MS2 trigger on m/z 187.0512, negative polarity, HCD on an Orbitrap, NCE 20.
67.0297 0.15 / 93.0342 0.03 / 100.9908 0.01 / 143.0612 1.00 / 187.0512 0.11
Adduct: [M-H]-
Neutral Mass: 188.0586
Candidate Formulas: C10H8N2O2 (-0.5 ppm), C7H12ClF3 (+2.7 ppm), C5H9ClN6 (+4.0 ppm)
Formula: C10H8N2O2
Fragments: 143.0612 C9H7N2-; 67.0297 C3H3N2-
Smiles: O=C(O)c1cccc(-n2ccnc2)c1
Name: 3-(1H-imidazol-1-yl)benzoic acid
